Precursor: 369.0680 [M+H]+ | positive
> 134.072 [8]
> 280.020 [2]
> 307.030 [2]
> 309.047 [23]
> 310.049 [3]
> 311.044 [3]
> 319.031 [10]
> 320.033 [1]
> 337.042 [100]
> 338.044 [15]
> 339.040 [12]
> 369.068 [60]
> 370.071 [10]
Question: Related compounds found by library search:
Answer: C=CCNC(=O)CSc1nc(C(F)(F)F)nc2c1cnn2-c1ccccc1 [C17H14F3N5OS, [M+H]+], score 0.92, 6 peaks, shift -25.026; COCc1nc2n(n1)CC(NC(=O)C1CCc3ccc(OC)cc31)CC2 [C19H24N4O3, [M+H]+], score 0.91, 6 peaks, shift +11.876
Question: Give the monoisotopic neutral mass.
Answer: 368.0596
Question: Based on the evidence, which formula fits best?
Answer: C13H17BrN6O2
Question: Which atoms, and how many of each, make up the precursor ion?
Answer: C13H18BrN6O2+
Question: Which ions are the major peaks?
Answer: 337.042 C12H14BrN6O+; 319.031 C12H12BrN6+; 309.047 C11H14BrN6+
Question: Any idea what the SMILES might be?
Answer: COCc1nc2n(n1)CC(NC(=O)Cn1cc(Br)cn1)CC2
Question: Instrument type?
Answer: Bruker timsTOF Pro 2
Question: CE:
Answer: 20 eV
Question: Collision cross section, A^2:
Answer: 179.5
